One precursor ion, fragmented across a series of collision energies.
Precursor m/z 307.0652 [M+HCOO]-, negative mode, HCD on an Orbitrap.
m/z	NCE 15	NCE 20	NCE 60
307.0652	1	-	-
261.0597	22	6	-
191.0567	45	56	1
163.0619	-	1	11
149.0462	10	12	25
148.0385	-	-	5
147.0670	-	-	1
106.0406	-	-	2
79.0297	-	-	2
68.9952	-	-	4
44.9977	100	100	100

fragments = 261.0597 C9H8F3N4O2-, 191.0567 C8H7N4O2-, 163.0619 C7H7N4O-, 149.0462 C6H5N4O-
formula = C9H9F3N4O2
smiles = Cn1ncc2c(=O)n(CC(O)C(F)(F)F)cnc21
name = 1-methyl-5-(3,3,3-trifluoro-2-hydroxypropyl)-1H,4H,5H-pyrazolo[3,4-d]pyrimidin-4-one
